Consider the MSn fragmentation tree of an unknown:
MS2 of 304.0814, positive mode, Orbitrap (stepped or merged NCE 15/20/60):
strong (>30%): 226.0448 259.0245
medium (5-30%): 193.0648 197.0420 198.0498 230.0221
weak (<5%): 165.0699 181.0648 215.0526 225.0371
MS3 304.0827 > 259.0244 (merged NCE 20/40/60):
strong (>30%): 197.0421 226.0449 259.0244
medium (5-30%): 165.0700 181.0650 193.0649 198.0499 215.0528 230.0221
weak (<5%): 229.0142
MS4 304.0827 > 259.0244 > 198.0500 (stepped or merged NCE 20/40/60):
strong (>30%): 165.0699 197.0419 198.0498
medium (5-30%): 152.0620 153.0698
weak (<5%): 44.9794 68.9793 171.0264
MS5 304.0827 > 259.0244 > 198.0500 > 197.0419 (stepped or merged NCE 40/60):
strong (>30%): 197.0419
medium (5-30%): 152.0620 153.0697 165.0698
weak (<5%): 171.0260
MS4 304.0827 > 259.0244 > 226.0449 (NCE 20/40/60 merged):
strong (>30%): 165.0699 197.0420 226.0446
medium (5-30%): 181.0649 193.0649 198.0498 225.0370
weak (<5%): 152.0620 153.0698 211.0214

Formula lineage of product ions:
C16H18NOS2+ -(C2H7N)-> C14H11OS2+ -(CHOS)-> C13H10S+ -(H)-> C13H9S+
C16H18NOS2+ -(C2H7N)-> C14H11OS2+ -(HS)-> C14H10OS+
- Determine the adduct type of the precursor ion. [M+H]+
- Give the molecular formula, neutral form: C16H17NOS2
- SMILES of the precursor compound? Cc1sc(CN(C)C)c2c1C(=O)c1ccccc1CS2
